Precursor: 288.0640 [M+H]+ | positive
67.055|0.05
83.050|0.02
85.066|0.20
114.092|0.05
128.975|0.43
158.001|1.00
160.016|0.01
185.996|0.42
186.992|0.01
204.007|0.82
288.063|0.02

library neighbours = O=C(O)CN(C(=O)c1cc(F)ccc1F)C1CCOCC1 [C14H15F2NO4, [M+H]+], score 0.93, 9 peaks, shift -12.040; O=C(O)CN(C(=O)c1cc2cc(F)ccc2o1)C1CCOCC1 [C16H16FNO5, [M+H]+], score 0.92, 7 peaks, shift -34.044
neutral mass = 287.0561
candidate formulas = C12H14ClNO5 (+2.3 ppm), C9H5F4N7 (+8.6 ppm), C13H9N3O5 (+8.7 ppm); 45 CHNOPSFCl formulas within 10 ppm
formula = C12H14ClNO5
fragments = 204.007 C7H7ClNO4+, 185.996 C7H5ClNO3+, 158.001 C6H5ClNO2+, 128.975 C5H2ClO2+, 114.092 C6H12NO+, 85.066 C5H9O+, 67.055 C5H7+
smiles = c1(C(=O)N(CC(=O)O)C2CCOCC2)ccc(Cl)o1
name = 2-[1-(5-chlorofuran-2-yl)-N-(oxan-4-yl)formamido]acetic acid
instrument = Bruker timsTOF Pro 2
collision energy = 20 eV
ccs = 157.0
